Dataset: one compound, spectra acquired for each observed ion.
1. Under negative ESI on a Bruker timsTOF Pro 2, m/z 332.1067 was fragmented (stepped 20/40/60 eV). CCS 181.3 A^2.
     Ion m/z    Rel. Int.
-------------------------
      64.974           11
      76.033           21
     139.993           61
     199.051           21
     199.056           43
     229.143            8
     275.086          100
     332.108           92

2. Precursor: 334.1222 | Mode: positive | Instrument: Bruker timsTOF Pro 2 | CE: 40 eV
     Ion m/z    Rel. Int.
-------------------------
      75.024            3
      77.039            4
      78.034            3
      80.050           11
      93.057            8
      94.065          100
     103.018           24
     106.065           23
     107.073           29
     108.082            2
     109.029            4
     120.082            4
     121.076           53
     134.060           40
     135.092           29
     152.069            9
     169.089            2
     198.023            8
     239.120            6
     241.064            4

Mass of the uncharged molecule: 333.1140 from 332.1067 as [M-H]-, 333.1149 from 334.1222 as [M+H]+.
Which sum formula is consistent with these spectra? C16H19N3O3S
Give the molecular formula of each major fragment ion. from the [M+H]+ precursor, 135.092 C8H11N2+, 134.060 C8H8NO+, 121.076 C7H9N2+, 107.073 C7H9N+, 94.065 C6H8N+
Best-matching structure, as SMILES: C1CN(S(=O)(=O)c2ccc(C(=O)NC)cc2)C(C)c2cccn21
